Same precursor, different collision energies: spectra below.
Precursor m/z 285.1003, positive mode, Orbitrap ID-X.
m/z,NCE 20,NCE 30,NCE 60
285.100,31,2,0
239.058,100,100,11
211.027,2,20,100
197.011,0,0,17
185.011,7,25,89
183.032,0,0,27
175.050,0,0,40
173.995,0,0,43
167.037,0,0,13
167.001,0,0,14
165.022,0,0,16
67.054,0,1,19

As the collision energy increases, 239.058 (C11H12ClN2O2+) gives way to 211.027 (C9H8ClN2O2+) as the dominant ion.
State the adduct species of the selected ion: [M+H]+
Neutral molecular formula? C13H17ClN2O3
SMILES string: c1(C(=O)O)cnc(N2CCCC(OCC)C2)c(Cl)c1
